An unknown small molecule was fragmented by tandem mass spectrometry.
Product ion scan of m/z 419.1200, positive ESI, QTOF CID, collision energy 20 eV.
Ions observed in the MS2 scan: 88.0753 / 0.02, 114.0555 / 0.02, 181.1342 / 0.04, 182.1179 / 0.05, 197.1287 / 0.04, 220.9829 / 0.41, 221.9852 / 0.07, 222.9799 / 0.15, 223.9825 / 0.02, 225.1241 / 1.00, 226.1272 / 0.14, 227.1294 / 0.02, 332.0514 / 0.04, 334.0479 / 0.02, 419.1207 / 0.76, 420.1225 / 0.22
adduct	[M+H]+
formula	C21H23ClN2O3S
smiles	O=C(c1ccc(-c2ccc(Cl)cc2)s1)N1CCCC(C(=O)N2CCOCC2)C1
name	4-{1-[5-(4-chlorophenyl)thiophene-2-carbonyl]piperidine-3-carbonyl}morpholine
